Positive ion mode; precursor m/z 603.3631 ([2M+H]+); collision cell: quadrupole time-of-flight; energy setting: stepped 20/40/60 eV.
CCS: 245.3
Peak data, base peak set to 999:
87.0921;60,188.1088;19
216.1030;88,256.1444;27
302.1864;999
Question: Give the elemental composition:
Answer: C17H23N3O2
Question: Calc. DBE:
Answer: 8
Question: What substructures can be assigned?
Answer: amide; lactam; primary amine; benzene ring; pyrrolidine
Question: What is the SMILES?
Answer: Cc1ccc(N2CCC(C(=O)N3CCC(N)C3)C2=O)cc1C
